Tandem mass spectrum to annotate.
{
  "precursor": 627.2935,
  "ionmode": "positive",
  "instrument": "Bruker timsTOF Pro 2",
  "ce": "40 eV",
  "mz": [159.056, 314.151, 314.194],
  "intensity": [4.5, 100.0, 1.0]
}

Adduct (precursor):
[2M+H]+
Elemental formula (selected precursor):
C34H39N6O6+
Elemental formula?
C17H19N3O3
Which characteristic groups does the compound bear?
carboxylic acid; amide; benzene ring; pyrrolidine; imidazole
Output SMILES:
Cn1cnc2cc(C(=O)N3CC(C(=O)O)C(C4CC4)C3)ccc21
